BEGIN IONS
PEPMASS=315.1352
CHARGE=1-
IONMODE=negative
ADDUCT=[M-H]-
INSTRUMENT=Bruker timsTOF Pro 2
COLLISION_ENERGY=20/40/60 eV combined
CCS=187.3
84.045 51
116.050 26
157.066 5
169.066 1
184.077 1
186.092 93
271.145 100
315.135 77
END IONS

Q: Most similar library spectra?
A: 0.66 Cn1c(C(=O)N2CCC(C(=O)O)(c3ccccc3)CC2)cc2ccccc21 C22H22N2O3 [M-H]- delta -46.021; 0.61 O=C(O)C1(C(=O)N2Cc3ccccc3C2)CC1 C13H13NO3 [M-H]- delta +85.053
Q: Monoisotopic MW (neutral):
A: 316.1423
Q: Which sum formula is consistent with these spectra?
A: C17H20N2O4
Q: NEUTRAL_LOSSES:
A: CO2 (carbon dioxide) to 271.145
Q: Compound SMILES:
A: C1(=O)CCCN1Cc1ccccc1CNC(=O)C1(C(=O)O)CC1
